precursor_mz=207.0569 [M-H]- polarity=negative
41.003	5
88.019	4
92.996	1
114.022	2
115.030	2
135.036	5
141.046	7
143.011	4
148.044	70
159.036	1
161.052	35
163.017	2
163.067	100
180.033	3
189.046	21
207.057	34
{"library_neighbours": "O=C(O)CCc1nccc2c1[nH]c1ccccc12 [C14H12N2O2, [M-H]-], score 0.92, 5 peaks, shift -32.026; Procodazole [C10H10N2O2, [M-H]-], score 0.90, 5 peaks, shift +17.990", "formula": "C10H9FN2O2", "fragments": "189.046 C10H6FN2O-; 163.067 C9H8FN2-; 161.052 C9H6FN2-; 148.044 C8H5FN2-; 141.046 C9H5N2-; 135.036 C7H4FN2-; 41.003 C2HO-", "smiles": "O=C(O)CCc1nc2c(F)cccc2[nH]1", "instrument": "Orbitrap ID-X, MSn scans merged into one pseudo-MS2", "collision_energy": "stepped or merged NCE 20/30/40/60"}
